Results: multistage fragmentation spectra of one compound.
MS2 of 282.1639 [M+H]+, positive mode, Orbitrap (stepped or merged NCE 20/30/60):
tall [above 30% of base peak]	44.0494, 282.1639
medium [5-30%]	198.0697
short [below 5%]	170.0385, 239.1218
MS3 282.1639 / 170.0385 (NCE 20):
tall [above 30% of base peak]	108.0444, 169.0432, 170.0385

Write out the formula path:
C14H24N3OS+, minus C8H16 gives C6H8N3OS+
Formula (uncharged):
C14H23N3OS
Chemical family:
Ethers
Output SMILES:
CCCCCCOc1nsnc1C1=CCCN(C)C1
What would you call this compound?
Xanomeline
